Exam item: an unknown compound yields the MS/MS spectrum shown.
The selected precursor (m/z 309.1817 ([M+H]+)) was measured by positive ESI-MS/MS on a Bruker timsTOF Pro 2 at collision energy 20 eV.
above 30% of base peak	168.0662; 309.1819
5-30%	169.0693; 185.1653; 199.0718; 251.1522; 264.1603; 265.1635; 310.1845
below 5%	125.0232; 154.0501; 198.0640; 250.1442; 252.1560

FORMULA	C16H24N2O4
SMILES	C1CCC(CCN(CC(N)=O)Cc2cc(=O)c(O)co2)CC1
NAME	2-[(2-cyclohexylethyl)[(5-hydroxy-4-oxo-4H-pyran-2-yl)methyl]amino]acetamide
